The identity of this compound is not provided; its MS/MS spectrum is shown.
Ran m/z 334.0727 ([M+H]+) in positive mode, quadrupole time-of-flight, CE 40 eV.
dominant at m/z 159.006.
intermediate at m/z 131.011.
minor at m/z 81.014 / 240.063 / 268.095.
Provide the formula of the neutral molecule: C14H14F3NO3S. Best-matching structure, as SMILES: C1(N(C(=O)c2cc(F)c(F)c(F)c2)C2CCS(=O)(=O)C2)CC1. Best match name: N-cyclopropyl-N-(1,1-dioxo-1lambda6-thiolan-3-yl)-3,4,5-trifluorobenzamide.
